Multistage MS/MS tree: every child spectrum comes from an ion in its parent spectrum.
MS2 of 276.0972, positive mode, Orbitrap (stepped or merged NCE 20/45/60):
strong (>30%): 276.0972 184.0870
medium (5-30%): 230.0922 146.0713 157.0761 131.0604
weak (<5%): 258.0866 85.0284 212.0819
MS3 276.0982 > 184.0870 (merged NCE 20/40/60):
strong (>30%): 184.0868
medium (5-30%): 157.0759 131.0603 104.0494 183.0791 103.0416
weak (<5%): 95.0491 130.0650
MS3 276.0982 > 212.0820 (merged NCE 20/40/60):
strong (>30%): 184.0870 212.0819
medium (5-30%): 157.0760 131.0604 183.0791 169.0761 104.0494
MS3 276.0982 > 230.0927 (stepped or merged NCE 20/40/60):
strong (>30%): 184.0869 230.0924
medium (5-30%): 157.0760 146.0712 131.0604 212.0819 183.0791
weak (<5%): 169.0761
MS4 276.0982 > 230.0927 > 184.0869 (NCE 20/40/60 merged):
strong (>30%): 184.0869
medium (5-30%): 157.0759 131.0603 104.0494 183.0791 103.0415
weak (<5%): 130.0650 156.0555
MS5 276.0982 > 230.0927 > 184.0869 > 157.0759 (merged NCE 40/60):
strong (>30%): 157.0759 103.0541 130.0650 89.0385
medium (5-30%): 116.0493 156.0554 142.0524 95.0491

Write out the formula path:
C13H14N3O4+ -(C2H4O4)-> C11H10N3+
C13H14N3O4+ -(CH4O3)-> C12H10N3O+
C13H14N3O4+ -(CH2O2)-> C12H12N3O2+ -(CH2O2)-> C11H10N3+ -(CHN)-> C10H9N2+
1. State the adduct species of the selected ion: [M+H]+
2. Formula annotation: C13H13N3O4
3. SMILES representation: O=C(O)CCC(Nc1ncnc2ccccc12)C(=O)O
